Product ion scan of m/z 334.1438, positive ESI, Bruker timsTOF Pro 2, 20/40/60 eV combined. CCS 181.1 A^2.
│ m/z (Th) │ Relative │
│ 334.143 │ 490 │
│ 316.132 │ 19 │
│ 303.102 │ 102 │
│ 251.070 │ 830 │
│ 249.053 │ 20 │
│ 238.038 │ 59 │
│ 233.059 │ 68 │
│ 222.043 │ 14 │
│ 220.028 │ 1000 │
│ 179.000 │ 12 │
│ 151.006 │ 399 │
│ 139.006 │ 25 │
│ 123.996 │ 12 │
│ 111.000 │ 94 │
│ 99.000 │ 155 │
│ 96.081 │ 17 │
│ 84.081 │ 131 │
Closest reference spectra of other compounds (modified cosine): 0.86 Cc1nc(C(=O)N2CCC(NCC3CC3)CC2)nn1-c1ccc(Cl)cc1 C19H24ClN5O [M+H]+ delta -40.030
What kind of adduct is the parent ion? [M+H]+
Monoisotopic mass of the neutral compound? 333.1356
Top-ranked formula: C16H20ClN5O
Parent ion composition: C16H21ClN5O+
Neutral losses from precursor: CH5N (methylamine) to 303.102
Suggested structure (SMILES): CNC1CCN(C(=O)c2nc(C)n(-c3ccc(Cl)cc3)n2)CC1
